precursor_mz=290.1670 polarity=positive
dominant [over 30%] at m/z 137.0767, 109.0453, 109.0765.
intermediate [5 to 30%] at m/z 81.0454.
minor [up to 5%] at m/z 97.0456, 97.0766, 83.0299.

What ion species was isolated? [M+H]+. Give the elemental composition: C16H20FN3O. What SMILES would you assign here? c1(CNC(=O)C(C)(C)c2ccc(F)cc2)nccn1CC. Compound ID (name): N-[(1-ethyl-1H-imidazol-2-yl)methyl]-2-(4-fluorophenyl)-2-methylpropanamide. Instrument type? Bruker timsTOF Pro 2. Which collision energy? 40 eV. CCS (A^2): 170.1.
